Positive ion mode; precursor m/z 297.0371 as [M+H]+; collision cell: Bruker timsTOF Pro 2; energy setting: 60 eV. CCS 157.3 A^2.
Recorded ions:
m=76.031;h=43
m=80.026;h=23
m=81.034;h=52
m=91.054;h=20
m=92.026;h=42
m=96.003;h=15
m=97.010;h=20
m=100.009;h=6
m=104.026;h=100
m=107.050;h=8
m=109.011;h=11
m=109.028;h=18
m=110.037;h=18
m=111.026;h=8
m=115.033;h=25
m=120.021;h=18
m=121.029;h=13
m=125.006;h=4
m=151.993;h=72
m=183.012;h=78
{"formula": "C12H12N2O3S2", "name": "2-methanesulfonyl-N-(3-methyl-2,3-dihydro-1,3-thiazol-2-ylidene)benzamide", "smiles": "Cn1ccsc1=NC(=O)c1ccccc1S(C)(=O)=O"}
